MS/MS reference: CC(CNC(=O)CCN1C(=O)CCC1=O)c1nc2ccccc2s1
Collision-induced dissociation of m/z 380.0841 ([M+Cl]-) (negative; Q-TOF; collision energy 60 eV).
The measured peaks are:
98.0250(100); 124.0221(17); 134.0050(9); 160.0231(8); 178.0323(4)
Collision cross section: 184.4
